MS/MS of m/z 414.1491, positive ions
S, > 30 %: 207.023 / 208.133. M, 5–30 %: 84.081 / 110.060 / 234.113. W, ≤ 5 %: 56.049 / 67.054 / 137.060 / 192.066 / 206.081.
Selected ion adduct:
[M+H]+
Q: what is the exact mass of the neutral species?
413.1409
Formula:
C21H23N3O4S
Formula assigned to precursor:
C21H24N3O4S+
Class-specific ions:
84.081 = tetrahydropyridinium (piperidine type)
Connectivity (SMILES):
O(c1ccc(OC)cc1)C1CCN(C(=O)Nc2nc3c(OC)cccc3s2)CC1
MS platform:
Orbitrap ID-X
Energy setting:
NCE 30
